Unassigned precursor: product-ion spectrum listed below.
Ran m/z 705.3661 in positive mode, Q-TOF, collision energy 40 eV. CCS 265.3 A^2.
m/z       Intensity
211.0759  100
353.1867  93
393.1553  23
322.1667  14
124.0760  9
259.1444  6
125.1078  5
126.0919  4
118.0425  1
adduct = [2M+H]+
formula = C21H24N2O3
smiles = CC(=O)N1CCC(NC(=O)c2ccc(COc3ccccc3)cc2)CC1
name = N-(1-acetylpiperidin-4-yl)-4-(phenoxymethyl)benzamide
